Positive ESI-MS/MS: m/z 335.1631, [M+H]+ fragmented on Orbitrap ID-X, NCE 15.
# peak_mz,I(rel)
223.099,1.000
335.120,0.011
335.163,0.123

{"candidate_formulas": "C17H23ClN4O (-0.6 ppm), C14H26N2O5S (-1.3 ppm), C10H20ClFN10 (+4.0 ppm), C14H24ClFN4O2 (-4.1 ppm); 22 CHNOPSFCl formulas within 5 ppm", "formula": "C17H23ClN4O", "smiles": "Cc1ccc(Cl)cc1N1CCN(Cc2nc(C(C)C)no2)CC1", "name": "1-(5-chloro-2-methylphenyl)-4-{[3-(propan-2-yl)-1,2,4-oxadiazol-5-yl]methyl}piperazine"}
